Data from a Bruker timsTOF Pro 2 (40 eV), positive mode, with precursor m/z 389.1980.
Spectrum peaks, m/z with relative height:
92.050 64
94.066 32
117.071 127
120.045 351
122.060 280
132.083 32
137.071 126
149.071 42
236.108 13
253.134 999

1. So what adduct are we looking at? [M+H]+
2. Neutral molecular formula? C23H24N4O2
3. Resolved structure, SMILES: Cc1ccc(C(=O)NCc2ccc(C(C)NC(=O)c3ccc(C)nc3)cc2)cn1
4. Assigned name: 6-methyl-N-[1-(4-{[(6-methylpyridin-3-yl)formamido]methyl}phenyl)ethyl]pyridine-3-carboxamide
